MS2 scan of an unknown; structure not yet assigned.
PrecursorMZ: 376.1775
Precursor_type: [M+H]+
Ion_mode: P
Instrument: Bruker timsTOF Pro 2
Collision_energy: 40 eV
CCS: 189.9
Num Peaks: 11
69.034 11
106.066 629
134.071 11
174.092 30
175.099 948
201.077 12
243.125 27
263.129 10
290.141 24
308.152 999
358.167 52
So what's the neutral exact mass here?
375.1695
Formula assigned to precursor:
C21H22N5O2+
For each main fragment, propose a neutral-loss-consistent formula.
358.167 C21H20N5O+; 308.152 C17H18N5O+; 175.099 C9H11N4+; 174.092 C11H12NO+; 106.066 C7H8N+
State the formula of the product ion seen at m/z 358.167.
C21H20N5O+
From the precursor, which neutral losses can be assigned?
H2O (water) to 358.167
Formula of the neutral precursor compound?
C21H21N5O2
Count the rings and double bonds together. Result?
14
Functional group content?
amide; benzene ring
Compound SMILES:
Cc1nc(-c2cccc(NC(=O)Cc3ccc(NC(=O)C4CC4)cc3)c2)n[nH]1
